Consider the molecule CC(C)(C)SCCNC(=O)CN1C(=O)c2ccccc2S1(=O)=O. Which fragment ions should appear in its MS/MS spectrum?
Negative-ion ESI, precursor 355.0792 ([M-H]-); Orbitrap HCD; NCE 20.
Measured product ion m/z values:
++, 5-30%:
181.9904 [C7H4NO3S-]	196.0056	291.1152 [C15H19N2O2S-]
+++, above 30% of base peak:
141.0004 [C6H5O2S-]
